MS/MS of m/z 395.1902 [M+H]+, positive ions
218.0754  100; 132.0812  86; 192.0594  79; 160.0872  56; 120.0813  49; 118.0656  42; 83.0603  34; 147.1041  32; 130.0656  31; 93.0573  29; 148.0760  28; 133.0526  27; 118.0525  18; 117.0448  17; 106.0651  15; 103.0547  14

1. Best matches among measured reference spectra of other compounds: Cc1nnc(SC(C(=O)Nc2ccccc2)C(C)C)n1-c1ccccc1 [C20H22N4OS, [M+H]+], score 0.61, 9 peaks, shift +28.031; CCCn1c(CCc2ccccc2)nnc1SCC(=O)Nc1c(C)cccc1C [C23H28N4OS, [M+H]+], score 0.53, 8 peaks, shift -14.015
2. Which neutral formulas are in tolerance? C22H26N4OS (+0.5 ppm), C13H30Cl2F2N6O (+0.8 ppm), C21H27FO6 (+9.5 ppm); 92 CHNOPSFCl formulas within 10 ppm
3. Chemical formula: C22H26N4OS
4. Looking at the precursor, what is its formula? C22H27N4OS+
5. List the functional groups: amide, thioether, benzene ring
6. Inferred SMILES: CCC(C)c1ccccc1NC(=O)C(C)Sc1nnc(C)n1-c1ccccc1
7. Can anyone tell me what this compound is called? N-[2-(butan-2-yl)phenyl]-2-[(5-methyl-4-phenyl-4H-1,2,4-triazol-3-yl)sulfanyl]propanamide
8. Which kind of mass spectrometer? Bruker timsTOF Pro 2
9. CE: 60 eV
10. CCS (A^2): 200.5
